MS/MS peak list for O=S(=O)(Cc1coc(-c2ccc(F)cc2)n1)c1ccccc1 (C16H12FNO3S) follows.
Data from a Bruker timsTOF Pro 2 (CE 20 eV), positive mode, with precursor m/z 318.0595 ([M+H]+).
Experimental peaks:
#1 318.0607 = 26 (C16H13FNO3S+)
#2 176.0516 = 100 (C10H7FNO+)
#3 148.0564 = 16 (C9H7FN+)
#4 121.0455 = 13
